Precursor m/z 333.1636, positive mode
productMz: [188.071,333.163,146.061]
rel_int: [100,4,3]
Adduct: [M+H]+
Candidate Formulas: C13H27F2O5P (-0.3 ppm), C10H26ClFN6OS (+0.6 ppm), C18H24N2O2S (+1.4 ppm), C17H29ClO2S (-4.1 ppm), C20H22F2O2 (-7.4 ppm); 51 CHNOPSFCl formulas within 10 ppm
Formula: C18H24N2O2S
Fragments: 188.071 C11H10NO2+; 146.061 C9H8NO+
Smiles: CCSC1CCCC1NC(=O)c1ccc2c(c1)CCN2C(C)=O
Instrument: Bruker timsTOF Pro 2
Collision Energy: 20 eV
Ccs: 184.4
